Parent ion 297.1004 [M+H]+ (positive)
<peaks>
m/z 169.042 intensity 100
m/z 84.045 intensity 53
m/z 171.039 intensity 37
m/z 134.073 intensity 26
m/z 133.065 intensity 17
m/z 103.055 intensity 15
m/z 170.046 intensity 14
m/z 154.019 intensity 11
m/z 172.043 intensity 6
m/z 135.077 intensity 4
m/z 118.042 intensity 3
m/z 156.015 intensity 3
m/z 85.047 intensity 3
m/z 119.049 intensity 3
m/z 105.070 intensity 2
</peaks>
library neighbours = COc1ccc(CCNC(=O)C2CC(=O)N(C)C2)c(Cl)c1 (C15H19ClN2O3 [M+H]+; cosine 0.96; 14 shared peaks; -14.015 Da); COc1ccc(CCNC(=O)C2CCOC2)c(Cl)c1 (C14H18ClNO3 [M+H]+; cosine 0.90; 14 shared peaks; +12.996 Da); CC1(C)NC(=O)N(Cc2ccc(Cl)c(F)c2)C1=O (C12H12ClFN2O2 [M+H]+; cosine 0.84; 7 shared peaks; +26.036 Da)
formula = C14H17ClN2O3
fragments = 169.042 C9H10ClO+; 154.019 C8H7ClO+; 133.065 C9H9O+; 103.055 C8H7+; 84.045 C4H6NO+
rdbe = 7
smiles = COc1ccc(CCNC(=O)C2CCC(=O)N2)c(Cl)c1
instrument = Bruker timsTOF Pro 2
collision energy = 40 eV
ccs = 155.1
